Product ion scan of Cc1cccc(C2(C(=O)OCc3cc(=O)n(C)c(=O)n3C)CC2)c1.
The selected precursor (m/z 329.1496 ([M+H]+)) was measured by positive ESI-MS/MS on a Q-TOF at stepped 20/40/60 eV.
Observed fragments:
strong (>30%): 125.072 [C6H9N2O+] 131.086 [C10H11+] 329.150 [C18H21N2O4+]
medium (5-30%): 91.055 [C7H7+] 115.055 [C9H7+] 116.063 [C9H8+] 128.063 [C10H8+] 129.070 [C10H9+] 143.086 [C11H11+] 159.081 [C11H11O+] 171.078 [C7H11N2O3+] 198.129 226.124 283.145 [C17H19N2O2+] 311.141 [C18H19N2O3+]
weak (<5%): 211.100
Ion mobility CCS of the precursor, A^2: 173.4
